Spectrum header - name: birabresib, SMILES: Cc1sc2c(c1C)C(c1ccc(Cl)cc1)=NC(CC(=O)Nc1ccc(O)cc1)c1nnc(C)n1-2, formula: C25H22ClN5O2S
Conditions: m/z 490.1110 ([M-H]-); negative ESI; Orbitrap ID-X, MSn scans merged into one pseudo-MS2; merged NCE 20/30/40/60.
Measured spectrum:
107.0367 [6]  108.0452 [7] [C6H6NO-]  134.0246 [8] [C7H4NO2-]  135.0273 [24]  135.9959 [3] [C7H3ClN-]  160.0223 [2]  189.0779 [5]  243.0700 [3]  285.0248 [5]  300.0241 [15]  304.0777 [4]  319.0746 [2]  321.0899 [13]  339.0463 [22]  340.0540 [30]  341.0618 [24]  353.0618 [8] [C18H14ClN4S-]  355.0774 [20] [C18H16ClN4S-]  456.1215 [6]  490.1094 [100] [C25H21ClN5O2S-]
